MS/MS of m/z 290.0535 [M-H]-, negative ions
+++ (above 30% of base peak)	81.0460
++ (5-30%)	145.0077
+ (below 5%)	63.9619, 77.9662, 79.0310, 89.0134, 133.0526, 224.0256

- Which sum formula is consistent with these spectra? C9H11F2N5O2S
- Which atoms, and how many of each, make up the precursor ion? C9H10F2N5O2S-
- Which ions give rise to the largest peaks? 145.0077 C4H5N2O2S-; 81.0460 C4H5N2-
- Please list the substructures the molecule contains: sulfonamide, pyrazole
- SMILES: Cn1cc(S(=O)(=O)Nc2ccn(CC(F)F)n2)cn1
- Which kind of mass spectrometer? Bruker timsTOF Pro 2
- CE: 60 eV
- CCS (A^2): 162.2
